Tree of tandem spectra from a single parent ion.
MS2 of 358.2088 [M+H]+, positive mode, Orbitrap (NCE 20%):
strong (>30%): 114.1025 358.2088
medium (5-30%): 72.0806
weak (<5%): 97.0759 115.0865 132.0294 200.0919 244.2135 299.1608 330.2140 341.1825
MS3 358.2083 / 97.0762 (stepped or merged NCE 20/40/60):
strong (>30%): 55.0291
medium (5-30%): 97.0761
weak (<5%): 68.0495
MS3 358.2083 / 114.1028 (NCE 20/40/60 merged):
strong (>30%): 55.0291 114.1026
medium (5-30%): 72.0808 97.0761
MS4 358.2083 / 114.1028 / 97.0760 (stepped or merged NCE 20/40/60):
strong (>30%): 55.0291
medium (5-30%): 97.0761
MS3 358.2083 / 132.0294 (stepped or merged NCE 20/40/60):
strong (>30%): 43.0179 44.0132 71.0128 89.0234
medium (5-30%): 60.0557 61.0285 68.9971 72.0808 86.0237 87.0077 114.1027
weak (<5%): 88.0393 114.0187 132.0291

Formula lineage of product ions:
C15H28N5O5+, minus C10H19N3O5 gives C5H9N2+
C15H28N5O5+, minus C10H16N2O5 gives C5H12N3+, minus H3N gives C5H9N2+
C15H28N5O5+, minus C11H22N4O gives C4H6NO4+
1. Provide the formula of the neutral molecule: C15H27N5O5
2. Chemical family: Epoxides / Oxirane carboxylic acids and derivatives
3. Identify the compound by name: (2S,3S)-3-[[(2S)-1-(4-carbamimidamidobutylamino)-4-methyl-1-oxopentan-2-yl]carbamoyl]oxirane-2-carboxylic acid
4. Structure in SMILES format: CC(C)CC(NC(=O)C1OC1C(=O)O)C(=O)NCCCCN=C(N)N
